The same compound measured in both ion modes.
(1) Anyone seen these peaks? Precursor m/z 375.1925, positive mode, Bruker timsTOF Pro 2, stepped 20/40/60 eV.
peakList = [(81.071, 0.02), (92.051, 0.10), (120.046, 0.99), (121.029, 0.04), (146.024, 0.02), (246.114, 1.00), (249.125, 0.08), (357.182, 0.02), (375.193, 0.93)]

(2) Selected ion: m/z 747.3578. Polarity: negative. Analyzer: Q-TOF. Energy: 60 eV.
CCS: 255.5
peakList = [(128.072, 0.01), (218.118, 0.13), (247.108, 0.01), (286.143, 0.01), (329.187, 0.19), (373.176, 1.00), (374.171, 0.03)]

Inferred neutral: 374.1852 from 375.1925 as [M+H]+; 374.1825 from 747.3578 as [2M-H]-
1. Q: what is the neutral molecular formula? C20H26N2O5
2. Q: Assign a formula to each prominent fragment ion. from the [2M-H]- precursor, 373.176 C20H25N2O5-; 329.187 C19H25N2O3-; 218.118 C13H16NO2-
3. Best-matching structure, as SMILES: CC1CC(C(=O)Nc2ccc(C(=O)N3CCC(C(=O)O)CC3)cc2)CCO1
